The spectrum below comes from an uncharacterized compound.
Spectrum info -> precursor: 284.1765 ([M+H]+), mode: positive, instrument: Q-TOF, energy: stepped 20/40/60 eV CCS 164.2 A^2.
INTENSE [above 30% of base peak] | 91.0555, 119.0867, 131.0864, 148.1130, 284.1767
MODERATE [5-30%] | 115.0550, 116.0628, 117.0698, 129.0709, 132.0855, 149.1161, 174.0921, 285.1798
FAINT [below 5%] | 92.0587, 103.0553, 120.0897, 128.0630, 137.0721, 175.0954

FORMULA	C17H21N3O
SMILES	N#CCC1(CNC(=O)N2CCc3ccccc3CC2)CC1
